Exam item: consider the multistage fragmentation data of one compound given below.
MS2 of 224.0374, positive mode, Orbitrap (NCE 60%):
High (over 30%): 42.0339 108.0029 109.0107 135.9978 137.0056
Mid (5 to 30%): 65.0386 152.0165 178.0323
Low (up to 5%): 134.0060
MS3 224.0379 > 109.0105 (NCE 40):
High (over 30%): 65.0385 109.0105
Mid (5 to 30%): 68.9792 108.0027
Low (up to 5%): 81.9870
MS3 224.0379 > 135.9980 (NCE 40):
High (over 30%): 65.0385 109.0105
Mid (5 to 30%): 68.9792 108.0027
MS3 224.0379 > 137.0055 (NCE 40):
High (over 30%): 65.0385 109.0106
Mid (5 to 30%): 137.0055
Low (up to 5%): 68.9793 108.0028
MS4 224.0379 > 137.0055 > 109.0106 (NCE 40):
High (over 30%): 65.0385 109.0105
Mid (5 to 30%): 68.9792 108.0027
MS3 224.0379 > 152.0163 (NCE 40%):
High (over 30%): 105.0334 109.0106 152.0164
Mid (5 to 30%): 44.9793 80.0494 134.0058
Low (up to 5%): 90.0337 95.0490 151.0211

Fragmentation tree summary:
C10H10NO3S+ -(C3H4O2)-> C7H6NOS+
{"adduct": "[M+H]+", "formula": "C10H9NO3S", "smiles": "CC(C(=O)O)n1sc2ccccc2c1=O"}
